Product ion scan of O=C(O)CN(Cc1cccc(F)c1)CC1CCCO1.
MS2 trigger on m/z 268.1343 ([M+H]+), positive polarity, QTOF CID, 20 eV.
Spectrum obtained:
1) 85.0658/8
2) 109.0454/90
3) 112.0764/5
4) 114.0919/8
5) 142.0868/4
6) 158.0819/9
7) 184.0774/5
8) 196.0776/2
9) 222.1296/81
10) 240.1401/15
11) 250.1242/3
12) 268.1350/100
CCS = 158.3
